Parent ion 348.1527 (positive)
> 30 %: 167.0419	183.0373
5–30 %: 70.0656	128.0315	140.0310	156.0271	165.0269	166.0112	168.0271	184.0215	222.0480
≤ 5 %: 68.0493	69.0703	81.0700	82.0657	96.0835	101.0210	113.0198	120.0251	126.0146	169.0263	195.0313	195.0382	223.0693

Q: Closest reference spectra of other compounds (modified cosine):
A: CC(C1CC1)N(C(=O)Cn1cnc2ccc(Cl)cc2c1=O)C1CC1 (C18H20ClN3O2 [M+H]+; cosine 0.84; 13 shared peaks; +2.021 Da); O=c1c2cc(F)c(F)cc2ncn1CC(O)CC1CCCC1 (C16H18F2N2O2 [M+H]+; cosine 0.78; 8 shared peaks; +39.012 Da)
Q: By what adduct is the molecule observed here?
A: [M+H]+
Q: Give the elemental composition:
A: C18H19F2N3O2
Q: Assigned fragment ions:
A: 183.0373 C8H5F2N2O+; 167.0419 C8H5F2N2+; 166.0112 C8H2F2NO+; 165.0269 C8H3F2N2+; 70.0656 C4H8N+
Q: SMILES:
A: CC(C1CC1)N(C(=O)Cn1cnc2cc(F)c(F)cc2c1=O)C1CC1
Q: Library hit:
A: N-cyclopropyl-N-(1-cyclopropylethyl)-2-(6,7-difluoro-4-oxo-3,4-dihydroquinazolin-3-yl)acetamide
Q: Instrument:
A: Bruker timsTOF Pro 2
Q: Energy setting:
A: 60 eV
Q: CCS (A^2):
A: 181.9
